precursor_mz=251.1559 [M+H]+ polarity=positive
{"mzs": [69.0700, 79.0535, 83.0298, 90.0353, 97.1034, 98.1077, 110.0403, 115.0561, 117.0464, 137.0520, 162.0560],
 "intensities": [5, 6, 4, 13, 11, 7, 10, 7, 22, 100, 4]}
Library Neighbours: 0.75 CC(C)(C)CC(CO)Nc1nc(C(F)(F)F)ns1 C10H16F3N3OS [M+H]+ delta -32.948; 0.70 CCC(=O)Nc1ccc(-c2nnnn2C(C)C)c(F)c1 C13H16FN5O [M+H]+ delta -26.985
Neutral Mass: 250.1481
Candidate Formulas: C16H23Cl (-0.8 ppm), C14H19FN2O (+1.9 ppm), C17H18N2 (+6.5 ppm), C7H16F2N8 (+8.1 ppm), C9H22N4O2S (+9.1 ppm); 9 CHNOPSFCl formulas within 10 ppm
Formula: C14H19FN2O
Fragments: 137.0520 C7H6FN2+, 110.0403 C6H5FN+, 97.1034 C7H13+
Smiles: CCC(CC(C)CO)Nc1ccc(C#N)cc1F
Name: 3-fluoro-4-[(6-hydroxy-5-methylhexan-3-yl)amino]benzonitrile
Instrument: Bruker timsTOF Pro 2
Collision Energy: 40 eV
Ccs: 160.0
